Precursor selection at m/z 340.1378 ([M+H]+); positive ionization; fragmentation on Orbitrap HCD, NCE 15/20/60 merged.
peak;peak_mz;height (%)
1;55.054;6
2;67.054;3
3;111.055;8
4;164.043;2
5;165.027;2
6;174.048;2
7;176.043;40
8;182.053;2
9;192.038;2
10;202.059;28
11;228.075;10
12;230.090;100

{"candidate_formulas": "C15H16F3N5O (-0.5 ppm), C10H22N5O6P (-0.7 ppm), C16H21NO7 (-3.8 ppm); 24 CHNOPSFCl formulas within 5 ppm", "formula": "C15H16F3N5O", "smiles": "C1(Oc2ncc(C)cn2)CCN(c2nccc(C(F)(F)F)n2)CC1"}
